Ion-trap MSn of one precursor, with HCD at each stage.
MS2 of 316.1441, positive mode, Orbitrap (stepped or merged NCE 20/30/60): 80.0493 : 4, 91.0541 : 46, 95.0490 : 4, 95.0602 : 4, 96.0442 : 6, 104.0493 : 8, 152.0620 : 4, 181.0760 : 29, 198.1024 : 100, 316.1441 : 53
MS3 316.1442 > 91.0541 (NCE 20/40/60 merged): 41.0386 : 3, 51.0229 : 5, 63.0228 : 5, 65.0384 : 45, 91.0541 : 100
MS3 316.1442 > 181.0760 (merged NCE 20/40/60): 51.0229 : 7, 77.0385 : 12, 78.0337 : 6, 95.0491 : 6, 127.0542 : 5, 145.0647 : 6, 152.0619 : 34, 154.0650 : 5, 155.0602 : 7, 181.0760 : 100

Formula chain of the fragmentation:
C20H18N3O+ -(C13H11N3O)-> C7H7+
C20H18N3O+ -(C8H9NO)-> C12H9N2+
Question: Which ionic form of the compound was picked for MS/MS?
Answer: [M+H]+
Question: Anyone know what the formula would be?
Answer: C20H17N3O
Question: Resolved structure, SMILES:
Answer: O=C(Cc1ccccc1)NN=C(c1ccccc1)c1cccnc1
Question: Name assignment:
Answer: 2-phenyl-N'-[phenyl(3-pyridinyl)methylene]acetohydrazide
